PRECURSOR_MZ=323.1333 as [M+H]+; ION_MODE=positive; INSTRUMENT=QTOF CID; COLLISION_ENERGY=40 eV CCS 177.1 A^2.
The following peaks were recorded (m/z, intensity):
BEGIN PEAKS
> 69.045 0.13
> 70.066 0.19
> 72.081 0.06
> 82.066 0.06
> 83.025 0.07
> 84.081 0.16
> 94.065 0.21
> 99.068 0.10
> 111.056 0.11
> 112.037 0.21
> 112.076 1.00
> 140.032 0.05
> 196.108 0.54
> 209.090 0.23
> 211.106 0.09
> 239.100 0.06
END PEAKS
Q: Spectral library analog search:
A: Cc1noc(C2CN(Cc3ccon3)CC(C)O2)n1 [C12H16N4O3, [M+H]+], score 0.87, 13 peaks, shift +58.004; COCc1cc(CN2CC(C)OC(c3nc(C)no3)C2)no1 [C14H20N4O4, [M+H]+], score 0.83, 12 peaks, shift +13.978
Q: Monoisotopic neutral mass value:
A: 322.1253
Q: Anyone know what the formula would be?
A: C12H17F3N4O3
Q: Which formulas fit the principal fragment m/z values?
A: 209.090 C8H12F3N2O+, 196.108 C9H14N3O2+, 112.076 C6H10NO+, 112.037 C3H5F3N+, 94.065 C6H8N+, 84.081 C5H10N+, 70.066 C4H8N+, 69.045 C3H5N2+
Q: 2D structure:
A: Cc1noc(C2CN(CC(=O)NCC(F)(F)F)CC(C)O2)n1
